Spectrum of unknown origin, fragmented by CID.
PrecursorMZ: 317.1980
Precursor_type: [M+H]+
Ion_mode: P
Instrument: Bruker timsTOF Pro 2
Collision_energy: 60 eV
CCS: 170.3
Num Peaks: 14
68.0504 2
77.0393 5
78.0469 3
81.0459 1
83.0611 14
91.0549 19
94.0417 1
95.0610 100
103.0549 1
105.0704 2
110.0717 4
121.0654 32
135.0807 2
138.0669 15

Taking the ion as [M+H]+, the neutral mass is 317.1980 - 1.0073 = 316.1907 Da.
Got 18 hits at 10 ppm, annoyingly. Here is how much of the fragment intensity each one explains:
C10H24N10S +0.4 ppm, 100%
C14H25FN4O3 -1.1 ppm, 100%
C17H24N4O2 +2.5 ppm, 100%
C12H25ClN8 +5.2 ppm, 99%
C10H21FN10O +7.4 ppm, 100%
Both C17H24N4O2 and C10H24N10S annotate the same product ions, yet the formula is C17H24N4O2 (+2.5 ppm, RDBE 8).
With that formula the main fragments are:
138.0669 C6H8N3O+, loss of C11H17NO
110.0717 C5H8N3+, loss of C12H17NO2
95.0610 C5H7N2+, loss of C12H18N2O2
91.0549 C7H7+, loss of C10H18N4O2
83.0611 C4H7N2+, loss of C13H18N2O2
77.0393 C6H5+, loss of C11H20N4O2; phenyl
These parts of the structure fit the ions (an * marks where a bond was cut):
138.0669 *C(=O)NCc1ccnn1C
110.0717 *NCc1ccnn1C
95.0610 *Cc1ccnn1C
83.0611 *c1ccnn1C
Identity: 1-[2-(3-methoxyphenyl)-2-methylpropyl]-3-[(1-methyl-1H-pyrazol-5-yl)methyl]urea, C17H24N4O2, structure COc1cccc(C(C)(C)CNC(=O)NCc2ccnn2C)c1.
